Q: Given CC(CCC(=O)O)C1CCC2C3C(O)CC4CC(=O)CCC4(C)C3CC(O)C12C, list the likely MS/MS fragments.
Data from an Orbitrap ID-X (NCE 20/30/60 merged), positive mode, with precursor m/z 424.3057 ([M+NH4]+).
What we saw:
<masses>55.054 81.070 93.070 95.085 105.070 107.085 119.086 133.101 143.086 145.101 157.101 159.117 169.101 171.117 185.133 197.133 199.148 211.149 353.249 371.259</masses>
<heights>19 15 16 23 16 23 25 17 17 25 23 31 15 15 18 15 17 16 31 100</heights>
<ann>"C4H7+" "C6H9+" "C7H9+" "C7H11+" "C8H9+" "C8H11+" "C9H11+" "C10H13+" "C11H11+" "C11H13+" "C12H13+" "C12H15+" "C13H13+" "C13H15+" "C14H17+" "C15H17+" "C15H19+" "C16H19+" "C24H33O2+" "C24H35O3+"</ann>
